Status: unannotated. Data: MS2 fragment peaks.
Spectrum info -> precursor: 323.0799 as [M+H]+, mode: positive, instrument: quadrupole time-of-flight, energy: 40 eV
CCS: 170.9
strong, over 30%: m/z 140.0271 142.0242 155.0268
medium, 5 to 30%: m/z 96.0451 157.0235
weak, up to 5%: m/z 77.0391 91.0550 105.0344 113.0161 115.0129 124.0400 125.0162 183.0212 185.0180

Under [M+H]+, neutral M equals 323.0799 - 1.0073 = 322.0726 Da.
formula_candidates=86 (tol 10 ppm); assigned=C15H15ClN2O4; error=+1.8 ppm; rdbe=9
MS2 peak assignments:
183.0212 C9H8ClO2+, loss of C6H8N2O2
155.0268 C8H8ClO+, loss of C7H8N2O3
140.0271 C7H7ClN+, loss of C8H9NO4
113.0161 C6H6Cl+, loss of C9H10N2O4
96.0451 C5H6NO+, loss of C10H10ClNO3
91.0550 C7H7+, loss of C8H9ClN2O4; benzyl/tropylium
77.0391 C6H5+, loss of C9H11ClN2O4; phenyl
Q: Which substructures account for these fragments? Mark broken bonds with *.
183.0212 *C(C(=O)OC)c1ccccc1Cl
155.0268 *C(=O)C(*)c1ccccc1Cl
140.0271 *NC(*)c1ccccc1Cl
113.0161 *c1ccccc1Cl
The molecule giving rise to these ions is COC(=O)C(NC(=O)Cc1cc(C)on1)c1ccccc1Cl (C15H15ClN2O4).
Stereochemistry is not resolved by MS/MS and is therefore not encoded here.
